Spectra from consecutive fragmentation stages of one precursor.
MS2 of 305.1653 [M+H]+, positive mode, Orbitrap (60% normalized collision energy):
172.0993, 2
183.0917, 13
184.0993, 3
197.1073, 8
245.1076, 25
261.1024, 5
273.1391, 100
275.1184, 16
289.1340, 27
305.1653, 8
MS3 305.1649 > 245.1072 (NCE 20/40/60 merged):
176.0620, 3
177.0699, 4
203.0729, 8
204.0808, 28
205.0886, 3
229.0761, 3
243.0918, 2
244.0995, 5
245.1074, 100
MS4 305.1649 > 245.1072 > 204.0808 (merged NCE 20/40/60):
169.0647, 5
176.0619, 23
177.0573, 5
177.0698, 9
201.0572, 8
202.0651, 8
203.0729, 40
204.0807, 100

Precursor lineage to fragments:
C20H21N2O+ -(C3H8O)-> C17H13N2+ -(C2H3N)-> C15H10N+
{"formula": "C20H20N2O", "smiles": "C1CCc2c(nc3ccccc3c2Nc2ccccc2OC)C1"}
